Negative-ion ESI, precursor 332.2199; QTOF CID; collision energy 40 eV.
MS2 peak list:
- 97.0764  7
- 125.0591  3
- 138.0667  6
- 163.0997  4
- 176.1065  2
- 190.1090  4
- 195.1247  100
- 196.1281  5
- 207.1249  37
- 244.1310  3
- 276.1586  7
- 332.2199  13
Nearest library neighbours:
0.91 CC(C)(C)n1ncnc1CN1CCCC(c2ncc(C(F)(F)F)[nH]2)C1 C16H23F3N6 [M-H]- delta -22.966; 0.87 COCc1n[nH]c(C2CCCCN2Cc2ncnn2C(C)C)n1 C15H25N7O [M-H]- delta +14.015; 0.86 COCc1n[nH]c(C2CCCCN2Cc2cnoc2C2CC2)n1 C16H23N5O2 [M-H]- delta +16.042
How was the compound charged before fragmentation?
[M-H]-
Which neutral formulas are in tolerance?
C16H35N3S2 (-0.2 ppm), C16H27N7O (-1.6 ppm), C18H30F3NO (-2.3 ppm); 14 CHNOPSFCl formulas within 10 ppm
Identify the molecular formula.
C16H27N7O
In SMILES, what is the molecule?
COCc1n[nH]c(C2CCCCN2Cc2ncnn2C(C)(C)C)n1
